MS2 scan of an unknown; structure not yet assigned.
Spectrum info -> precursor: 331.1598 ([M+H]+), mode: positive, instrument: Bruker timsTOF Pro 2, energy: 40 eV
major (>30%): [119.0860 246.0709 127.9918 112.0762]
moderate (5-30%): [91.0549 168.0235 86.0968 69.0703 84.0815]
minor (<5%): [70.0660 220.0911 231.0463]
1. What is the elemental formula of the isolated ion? C17H23N4OS+
2. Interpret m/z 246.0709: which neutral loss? C5H11N
3. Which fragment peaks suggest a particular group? 70.0660 = pyrrolinium (proline/pyrrolidine immonium)
4. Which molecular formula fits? C17H22N4OS
5. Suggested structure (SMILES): CC1CCCN1C(=O)Nc1nnc(C(C)(C)c2ccccc2)s1
